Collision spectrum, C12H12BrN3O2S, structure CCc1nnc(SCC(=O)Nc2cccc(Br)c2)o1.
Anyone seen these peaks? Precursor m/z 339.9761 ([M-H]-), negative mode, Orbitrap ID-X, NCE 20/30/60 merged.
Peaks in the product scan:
41.998(0.22) CNO-|57.975(0.59) CNS-|72.986(0.03) CHN2S-|78.918(0.11) Br-|97.040(0.11) C4H5N2O-|
112.051(0.24)|129.012(0.65) C4H5N2OS-|194.956(0.59)|265.993(1.00)|268.938(0.04)|
283.949(0.19) C9H7BrN3OS-|339.975(0.16) C12H11BrN3O2S-
